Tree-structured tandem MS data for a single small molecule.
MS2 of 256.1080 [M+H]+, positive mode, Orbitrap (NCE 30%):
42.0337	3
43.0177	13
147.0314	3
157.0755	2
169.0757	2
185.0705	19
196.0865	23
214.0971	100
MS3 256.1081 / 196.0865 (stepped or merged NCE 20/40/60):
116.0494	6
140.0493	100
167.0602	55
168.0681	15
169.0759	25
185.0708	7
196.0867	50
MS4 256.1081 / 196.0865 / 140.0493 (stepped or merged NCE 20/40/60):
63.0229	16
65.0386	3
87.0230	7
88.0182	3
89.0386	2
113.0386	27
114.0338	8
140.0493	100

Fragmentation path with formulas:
C14H14N3O2+, minus C2H4O2 gives C12H10N3+, minus C2H4N2 gives C10H6N+
Deduce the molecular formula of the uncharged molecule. C14H13N3O2. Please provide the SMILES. CC(=O)N1CC(C#N)C2(C1)C(=O)Nc1ccccc12.
